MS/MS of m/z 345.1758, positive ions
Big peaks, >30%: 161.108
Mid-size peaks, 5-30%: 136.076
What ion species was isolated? [M+H]+
What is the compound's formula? C18H24N4OS
Main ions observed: 161.108 C10H13N2+
Best-matching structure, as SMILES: Cc1csc(C2COCCN2Cc2ccc(N3CCCC3)nc2)n1
MS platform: Bruker timsTOF Pro 2
CE: 20 eV
Collision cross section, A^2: 272.3
